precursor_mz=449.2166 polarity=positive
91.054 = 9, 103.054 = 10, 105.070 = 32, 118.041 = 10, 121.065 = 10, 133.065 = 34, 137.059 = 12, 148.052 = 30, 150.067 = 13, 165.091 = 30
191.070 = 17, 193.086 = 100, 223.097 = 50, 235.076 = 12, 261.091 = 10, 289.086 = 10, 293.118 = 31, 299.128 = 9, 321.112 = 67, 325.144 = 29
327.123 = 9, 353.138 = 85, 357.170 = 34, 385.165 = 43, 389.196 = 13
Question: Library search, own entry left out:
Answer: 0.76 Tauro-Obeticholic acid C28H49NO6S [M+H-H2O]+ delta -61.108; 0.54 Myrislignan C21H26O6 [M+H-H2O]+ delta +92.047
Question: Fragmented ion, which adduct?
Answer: [M+H]+
Question: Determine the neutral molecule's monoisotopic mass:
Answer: 448.2097
Question: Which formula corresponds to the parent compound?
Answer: C24H32O8
Question: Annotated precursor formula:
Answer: C24H33O8+
Question: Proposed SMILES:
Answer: C=CCC12C=C(OC)C(=O)C(OC)(OC)C1C1C(C=CC)=CC2(OC)C(=O)C1(OC)OC
Question: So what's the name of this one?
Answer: Isoasatone A
Question: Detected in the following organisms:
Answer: Asarum splendens, Asarum fauriei, Asarum chingchengense
Question: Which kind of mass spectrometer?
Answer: Orbitrap ID-X
Question: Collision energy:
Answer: merged NCE 15/20/60
